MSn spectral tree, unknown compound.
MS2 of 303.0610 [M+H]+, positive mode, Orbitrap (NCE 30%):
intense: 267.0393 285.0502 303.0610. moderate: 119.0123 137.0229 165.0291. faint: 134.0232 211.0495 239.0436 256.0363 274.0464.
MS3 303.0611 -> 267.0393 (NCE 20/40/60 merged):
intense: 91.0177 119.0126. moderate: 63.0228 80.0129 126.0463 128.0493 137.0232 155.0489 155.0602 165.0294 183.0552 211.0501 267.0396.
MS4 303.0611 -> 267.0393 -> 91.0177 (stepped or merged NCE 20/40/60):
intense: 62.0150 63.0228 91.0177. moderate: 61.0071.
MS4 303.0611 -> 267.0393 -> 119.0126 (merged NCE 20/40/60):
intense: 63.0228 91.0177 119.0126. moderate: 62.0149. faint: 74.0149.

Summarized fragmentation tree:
C14H11N2O6+ -(H4O2)-> C14H7N2O4+ -(C8H4N2O3)-> C6H3O+
C14H11N2O6+ -(H4O2)-> C14H7N2O4+ -(C7H4N2O2)-> C7H3O2+
Q: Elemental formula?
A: C14H10N2O6
Q: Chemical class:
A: Azobenzenes
Q: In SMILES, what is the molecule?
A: O=C(O)c1cc(N=Nc2ccc(O)c(C(=O)O)c2)ccc1O
Q: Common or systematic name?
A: Olsalazine
